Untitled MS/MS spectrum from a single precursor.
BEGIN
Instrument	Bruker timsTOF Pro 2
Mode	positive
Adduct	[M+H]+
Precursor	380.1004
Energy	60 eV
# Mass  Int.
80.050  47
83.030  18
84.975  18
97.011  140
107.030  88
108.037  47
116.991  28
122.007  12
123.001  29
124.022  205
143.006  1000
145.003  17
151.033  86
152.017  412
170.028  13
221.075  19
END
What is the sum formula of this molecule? C18H19ClFN3OS
Write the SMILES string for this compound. O=C(c1csc(C2CC2)n1)N1CCN(Cc2c(F)cccc2Cl)CC1
